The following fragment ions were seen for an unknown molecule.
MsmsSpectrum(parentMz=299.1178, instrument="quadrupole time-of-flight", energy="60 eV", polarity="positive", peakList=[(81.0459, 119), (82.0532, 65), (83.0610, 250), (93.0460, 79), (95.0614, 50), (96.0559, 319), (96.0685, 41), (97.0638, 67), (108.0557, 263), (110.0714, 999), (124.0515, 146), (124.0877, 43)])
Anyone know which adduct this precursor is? [M+H]+. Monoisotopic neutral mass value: 298.1100. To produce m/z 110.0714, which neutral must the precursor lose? C7H11NO3S. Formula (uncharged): C12H18N4O3S. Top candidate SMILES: Cn1cc(N2CCN(S(=O)(=O)C3(C)CC3)CC2=O)cn1. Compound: 1-(1-methyl-1H-pyrazol-4-yl)-4-[(1-methylcyclopropyl)sulfonyl]piperazin-2-one.
